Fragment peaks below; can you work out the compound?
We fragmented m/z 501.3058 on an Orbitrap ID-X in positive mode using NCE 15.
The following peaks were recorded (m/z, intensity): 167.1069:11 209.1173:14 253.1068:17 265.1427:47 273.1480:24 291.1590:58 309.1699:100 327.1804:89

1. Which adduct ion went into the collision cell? [M+H]+
2. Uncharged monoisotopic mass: 500.2985
3. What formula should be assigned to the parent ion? C26H45O9+
4. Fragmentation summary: 327.1804 C17H27O6+, 309.1699 C17H25O5+, 291.1590 C17H23O4+, 273.1480 C17H21O3+, 265.1427 C15H21O4+
5. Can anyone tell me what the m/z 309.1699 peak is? C17H25O5+
6. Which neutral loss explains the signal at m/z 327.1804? C9H18O3
7. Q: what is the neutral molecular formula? C26H44O9
8. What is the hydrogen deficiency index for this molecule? 5
9. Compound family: Fatty Acyls / Fatty acids and conjugates
10. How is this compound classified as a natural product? Polyketides / Linear polyketides / Open-chain polyketides
11. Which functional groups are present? carboxylic acid, ester, alcohol, epoxide, long alkyl chain
12. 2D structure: CC(C(C)O)C1OC1CC1COC(CC(C)=CC(=O)OCCCCCCCCC(=O)O)C(O)C1O
13. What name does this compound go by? Mupirocin
14. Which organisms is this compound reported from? Pseudomonas fluorescens
